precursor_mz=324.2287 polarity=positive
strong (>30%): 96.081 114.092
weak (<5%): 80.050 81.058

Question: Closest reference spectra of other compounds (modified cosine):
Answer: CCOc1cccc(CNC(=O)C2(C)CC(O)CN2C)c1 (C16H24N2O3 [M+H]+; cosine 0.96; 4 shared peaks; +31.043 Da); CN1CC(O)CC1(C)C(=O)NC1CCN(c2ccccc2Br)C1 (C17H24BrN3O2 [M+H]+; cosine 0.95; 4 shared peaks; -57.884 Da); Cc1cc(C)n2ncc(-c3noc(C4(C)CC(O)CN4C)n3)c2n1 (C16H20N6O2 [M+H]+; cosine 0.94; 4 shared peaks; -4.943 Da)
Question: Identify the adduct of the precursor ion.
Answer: [M+H]+
Question: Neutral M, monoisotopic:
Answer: 323.2209
Question: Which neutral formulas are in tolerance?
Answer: C17H29N3O3 (+1.6 ppm), C15H34NO4P (-3.5 ppm), C15H28F3N3O (+9.2 ppm); 16 CHNOPSFCl formulas within 10 ppm
Question: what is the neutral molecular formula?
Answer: C17H29N3O3
Question: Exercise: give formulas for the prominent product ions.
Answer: 114.092 C6H12NO+; 96.081 C6H10N+
Question: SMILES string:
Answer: CN1CC(O)CC1(C)C(=O)N1CCCC(C(=O)NCC2CC2)C1
Question: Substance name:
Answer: N-(cyclopropylmethyl)-1-(4-hydroxy-1,2-dimethylpyrrolidine-2-carbonyl)piperidine-3-carboxamide
Question: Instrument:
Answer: Bruker timsTOF Pro 2
Question: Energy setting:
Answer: 40 eV
Question: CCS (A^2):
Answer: 177.4
